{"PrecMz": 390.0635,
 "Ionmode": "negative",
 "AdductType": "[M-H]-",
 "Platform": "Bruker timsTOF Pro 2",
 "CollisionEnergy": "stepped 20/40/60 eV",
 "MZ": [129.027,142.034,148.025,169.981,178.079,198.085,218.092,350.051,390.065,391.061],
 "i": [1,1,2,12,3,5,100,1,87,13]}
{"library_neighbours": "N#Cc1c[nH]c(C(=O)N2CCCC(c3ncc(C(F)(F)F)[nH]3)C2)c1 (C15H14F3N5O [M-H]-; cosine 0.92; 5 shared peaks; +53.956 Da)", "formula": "C16H14ClF4N3O2", "fragments": "218.092 C9H11F3N3-; 198.085 C9H10F2N3-; 178.079 C9H9FN3-; 169.981 C7H2ClFNO-", "smiles": "O=C(c1cc(F)cc(Cl)c1O)N1CCCC(c2ncc(C(F)(F)F)[nH]2)C1", "name": "2-chloro-4-fluoro-6-{3-[5-(trifluoromethyl)-1H-imidazol-2-yl]piperidine-1-carbonyl}phenol"}
